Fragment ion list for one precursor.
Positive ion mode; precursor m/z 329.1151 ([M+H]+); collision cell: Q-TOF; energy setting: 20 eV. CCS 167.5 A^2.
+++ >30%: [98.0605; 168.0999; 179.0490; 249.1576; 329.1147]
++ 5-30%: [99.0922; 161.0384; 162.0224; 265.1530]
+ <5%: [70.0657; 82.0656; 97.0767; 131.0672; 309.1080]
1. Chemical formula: C12H19F3N2O3S
2. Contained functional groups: amide; sulfonamide; trifluoromethyl
3. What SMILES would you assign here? C(F)(F)(F)C1(NC(=O)C2CCN(C)S2(=O)=O)CCCCC1
4. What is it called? 2-methyl-1,1-dioxo-N-[1-(trifluoromethyl)cyclohexyl]-1lambda6,2-thiazolidine-5-carboxamide
